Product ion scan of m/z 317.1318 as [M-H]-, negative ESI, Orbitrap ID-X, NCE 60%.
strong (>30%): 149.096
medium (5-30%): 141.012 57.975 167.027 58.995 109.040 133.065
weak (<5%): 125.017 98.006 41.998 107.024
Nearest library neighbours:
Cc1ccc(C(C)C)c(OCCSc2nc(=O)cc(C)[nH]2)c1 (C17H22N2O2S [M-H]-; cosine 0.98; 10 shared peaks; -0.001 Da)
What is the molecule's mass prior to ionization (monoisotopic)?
318.1402
Composition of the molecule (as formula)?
C17H22N2O2S
Ring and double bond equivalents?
8
Structure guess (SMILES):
c1(OCCSc2nc(=O)cc(C)[nH]2)ccc(C(C)(C)C)cc1
